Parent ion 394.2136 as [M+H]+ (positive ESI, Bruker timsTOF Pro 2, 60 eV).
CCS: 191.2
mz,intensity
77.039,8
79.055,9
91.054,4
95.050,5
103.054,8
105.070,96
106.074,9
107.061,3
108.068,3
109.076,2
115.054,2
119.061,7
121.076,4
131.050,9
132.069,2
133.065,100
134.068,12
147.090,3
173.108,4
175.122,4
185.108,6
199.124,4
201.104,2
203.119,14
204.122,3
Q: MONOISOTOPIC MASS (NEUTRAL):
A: 393.2052
Q: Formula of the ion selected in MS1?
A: C23H28N3O3+
Q: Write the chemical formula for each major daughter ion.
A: 203.119 C12H15N2O+; 133.065 C9H9O+; 131.050 C9H7O+; 105.070 C8H9+; 79.055 C6H7+
Q: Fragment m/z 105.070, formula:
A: C8H9+
Q: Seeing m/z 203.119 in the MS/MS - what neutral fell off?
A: C11H13NO2
Q: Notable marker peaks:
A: 77.039 = phenyl
Q: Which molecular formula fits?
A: C23H27N3O3
Q: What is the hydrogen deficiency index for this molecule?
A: 12
Q: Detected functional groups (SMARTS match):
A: amide; aniline nitrogen; benzene ring; piperidine
Q: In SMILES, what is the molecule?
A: NC(=O)C1CCN(c2ccccc2NC(=O)CC2CCOc3ccccc32)CC1
Q: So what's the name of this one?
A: 1-{2-[2-(3,4-dihydro-2H-1-benzopyran-4-yl)acetamido]phenyl}piperidine-4-carboxamide
